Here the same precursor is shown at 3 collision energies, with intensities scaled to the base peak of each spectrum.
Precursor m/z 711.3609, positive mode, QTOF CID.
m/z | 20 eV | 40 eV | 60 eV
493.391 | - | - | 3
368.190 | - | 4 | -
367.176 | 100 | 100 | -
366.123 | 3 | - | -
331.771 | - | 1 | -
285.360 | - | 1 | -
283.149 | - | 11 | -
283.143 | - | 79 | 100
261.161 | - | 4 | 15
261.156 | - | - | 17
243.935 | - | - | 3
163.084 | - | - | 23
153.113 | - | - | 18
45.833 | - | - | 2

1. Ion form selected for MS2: [2M+Na]+
2. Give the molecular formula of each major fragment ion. 283.143 C15H20N2NaO2+; 163.084 C7H12N2NaO+; 153.113 C7H13N4+
3. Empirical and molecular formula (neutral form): C18H24N4O3
4. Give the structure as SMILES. Cc1ccc(C)c(OCC(=O)N2CCN(C)C(c3nc(C)no3)C2)c1
